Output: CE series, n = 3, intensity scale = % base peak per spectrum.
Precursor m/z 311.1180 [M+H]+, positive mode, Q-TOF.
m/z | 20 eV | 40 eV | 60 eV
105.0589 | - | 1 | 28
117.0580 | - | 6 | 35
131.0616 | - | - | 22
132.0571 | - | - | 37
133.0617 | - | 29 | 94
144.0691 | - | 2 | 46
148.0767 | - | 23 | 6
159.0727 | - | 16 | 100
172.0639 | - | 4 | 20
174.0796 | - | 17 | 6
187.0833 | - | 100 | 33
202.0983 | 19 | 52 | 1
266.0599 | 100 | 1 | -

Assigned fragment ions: 266.0599 C11H12N3O3S+; 202.0983 C11H12N3O+; 174.0796 C10H10N2O+; 172.0639 C10H8N2O+; 144.0691 C9H8N2+; 131.0616 C8H7N2+. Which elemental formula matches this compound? C13H18N4O3S. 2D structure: c1(-c2c[nH]c(CNS(=O)(=O)N(C)C)n2)ccc(OC)cc1.
